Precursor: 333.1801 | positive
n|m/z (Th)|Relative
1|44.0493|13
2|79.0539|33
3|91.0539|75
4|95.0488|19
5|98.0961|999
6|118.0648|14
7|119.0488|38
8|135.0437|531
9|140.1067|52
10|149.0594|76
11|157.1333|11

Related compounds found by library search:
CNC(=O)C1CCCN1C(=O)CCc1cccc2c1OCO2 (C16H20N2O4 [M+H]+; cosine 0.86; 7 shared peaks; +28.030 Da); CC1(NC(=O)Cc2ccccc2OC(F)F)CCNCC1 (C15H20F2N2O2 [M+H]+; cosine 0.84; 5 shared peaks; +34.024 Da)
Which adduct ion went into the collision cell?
[M+H]+
Monoisotopic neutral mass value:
332.1736
Which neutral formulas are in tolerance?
C12H25N6O3P (+0.7 ppm), C18H24N2O4 (-2.4 ppm), C10H26ClFN6O3 (-3.2 ppm); 17 CHNOPSFCl formulas within 5 ppm
Proposed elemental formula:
C18H24N2O4
Suggested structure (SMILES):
CC(=O)N1CCC(CNC(=O)CCc2cccc3c2OCO3)CC1
Which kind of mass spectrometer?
Orbitrap ID-X
Collision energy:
NCE 60%
